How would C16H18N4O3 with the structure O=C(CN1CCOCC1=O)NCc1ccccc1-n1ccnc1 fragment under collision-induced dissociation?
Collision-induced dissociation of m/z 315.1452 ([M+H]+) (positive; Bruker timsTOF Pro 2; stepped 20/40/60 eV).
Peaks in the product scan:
315.1457 <100>
86.0602 <34>
157.0764 <29>
114.0555 <25>
174.1031 <20>
130.0657 <18>
156.0687 <11>
103.0546 <8>
142.0504 <7>
